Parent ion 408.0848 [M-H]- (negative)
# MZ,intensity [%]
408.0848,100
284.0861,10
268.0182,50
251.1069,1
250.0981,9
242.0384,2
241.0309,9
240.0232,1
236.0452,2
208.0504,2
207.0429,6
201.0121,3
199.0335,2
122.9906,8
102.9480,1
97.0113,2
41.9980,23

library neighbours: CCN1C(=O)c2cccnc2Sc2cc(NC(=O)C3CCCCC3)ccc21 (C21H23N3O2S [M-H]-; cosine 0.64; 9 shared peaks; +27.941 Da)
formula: C21H19N3O2S2
precursor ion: C21H18N3O2S2-
fragments: 284.0861 C15H14N3OS-, 268.0182 C13H6N3O2S-, 250.0981 C15H12N3O-, 122.9906 C6H3OS-, 41.9980 CNO-
groups: amide, lactam, benzene ring, pyridine, thiophene
smiles: CC(C)N1C(=O)c2cccnc2Sc2cc(NC(=O)Cc3ccsc3)ccc21
instrument: Orbitrap ID-X
collision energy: merged NCE 20/45/60
